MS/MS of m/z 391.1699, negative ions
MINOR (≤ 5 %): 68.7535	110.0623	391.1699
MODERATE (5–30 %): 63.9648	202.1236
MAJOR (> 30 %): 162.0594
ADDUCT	[M-H]-
FORMULA	C20H28N2O4S
FRAGMENTS	202.1236 C13H16NO-, 162.0594 C6H12NO2S-, 110.0623 C6H8NO-
SMILES	CC1CCS(=O)(=O)CCN1C(=O)NC1CC2(CCCC2)Oc2ccccc21
INSTRUMENT	Bruker timsTOF Pro 2
COLLISION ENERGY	20/40/60 eV combined
CCS	205.8
